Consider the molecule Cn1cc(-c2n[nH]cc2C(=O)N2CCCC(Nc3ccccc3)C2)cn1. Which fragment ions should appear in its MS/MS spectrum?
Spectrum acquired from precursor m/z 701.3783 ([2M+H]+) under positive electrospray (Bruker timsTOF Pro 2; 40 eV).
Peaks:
84.0814 8 C5H10N+
149.0830 5 C7H9N4+
175.0633 18 C8H7N4O+
177.1398 5 C11H17N2+
203.1196 5 C12H15N2O+
258.1336 27 C13H16N5O+
351.1949 100 C19H23N6O+
CCS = 253.8
